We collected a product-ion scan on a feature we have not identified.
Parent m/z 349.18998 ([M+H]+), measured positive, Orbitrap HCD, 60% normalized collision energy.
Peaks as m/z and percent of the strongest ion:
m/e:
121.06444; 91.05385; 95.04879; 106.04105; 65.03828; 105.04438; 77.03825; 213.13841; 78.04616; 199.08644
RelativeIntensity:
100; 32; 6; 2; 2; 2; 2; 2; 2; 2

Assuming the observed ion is [M+H]+, M is 349.18998 - 1.0073 = 348.1827 Da.
Got 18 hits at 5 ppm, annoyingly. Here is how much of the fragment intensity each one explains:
C15H21FN8O +1.3 ppm, 100%
C22H24N2O2 -3.1 ppm, 100%
C13H26FN6O2P -3.4 ppm, 100%
Tie-break: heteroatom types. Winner C22H24N2O2 (-3.1 ppm, RDBE 12); runner-up C15H21FN8O needs more element kinds.
Peak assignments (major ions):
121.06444 C8H9O+, loss of C14H16N2O
95.04879 C6H7O+, loss of C16H18N2O
91.05385 C7H7+, loss of C15H18N2O2; benzyl/tropylium
Suggested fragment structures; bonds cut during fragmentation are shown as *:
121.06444 *Cc1cccc(OC)c1
95.04879 *Oc1cccc(*)c1
91.05385 *Cc1cccc(*)c1
The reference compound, C(c1cccc(OC)c1)N1C(=O)C2CCCC2=Nc2cc(C)c(C)cc21, has the formula C22H24N2O2.
Record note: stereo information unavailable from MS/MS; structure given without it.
